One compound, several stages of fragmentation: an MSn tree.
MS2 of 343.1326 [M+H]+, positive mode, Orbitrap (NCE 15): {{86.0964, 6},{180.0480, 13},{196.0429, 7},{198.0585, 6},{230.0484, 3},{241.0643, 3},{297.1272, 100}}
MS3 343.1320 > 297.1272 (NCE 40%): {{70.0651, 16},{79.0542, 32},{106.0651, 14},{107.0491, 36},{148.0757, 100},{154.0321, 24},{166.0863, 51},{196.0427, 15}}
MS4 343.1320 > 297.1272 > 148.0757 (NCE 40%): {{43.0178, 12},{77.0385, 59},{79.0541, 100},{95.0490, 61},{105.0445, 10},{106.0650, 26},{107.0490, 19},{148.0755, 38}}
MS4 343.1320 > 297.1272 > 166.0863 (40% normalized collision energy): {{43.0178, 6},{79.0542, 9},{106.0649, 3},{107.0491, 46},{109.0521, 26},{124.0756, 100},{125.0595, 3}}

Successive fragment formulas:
C15H23N2O5S+ -(CH2O2)-> C14H21N2O3S+ -(C5H11NO2S)-> C9H10NO+
FORMULA	C15H22N2O5S
SMILES	S(=O)(=O)(NC(CC(C)C)C(=O)O)c1ccc(C)c(NC(C)=O)c1
